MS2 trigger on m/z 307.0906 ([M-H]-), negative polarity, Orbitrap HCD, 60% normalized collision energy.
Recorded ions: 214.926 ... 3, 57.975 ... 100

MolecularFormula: C18H16N2OS. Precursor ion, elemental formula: C18H15N2OS-. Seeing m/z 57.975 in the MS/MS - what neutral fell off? C17H15NO. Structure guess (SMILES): CC1=C(C(=O)c2ccccc2)C(c2ccccc2)NC(=S)N1.
